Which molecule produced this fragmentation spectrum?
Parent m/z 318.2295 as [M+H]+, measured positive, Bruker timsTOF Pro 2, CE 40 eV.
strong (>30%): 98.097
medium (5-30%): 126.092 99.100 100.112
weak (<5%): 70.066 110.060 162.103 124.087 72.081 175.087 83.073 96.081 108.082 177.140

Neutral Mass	317.2216
Diagnostic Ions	70.066 = pyrrolinium (proline/pyrrolidine immonium)
Formula	C17H27N5O
Rdbe	7
Groups	amide, tertiary amine, pyrrolidine, pyrimidine
Smiles	CCN(CC(=O)N1CCC(N(C)Cc2ncccn2)C1)C1CC1
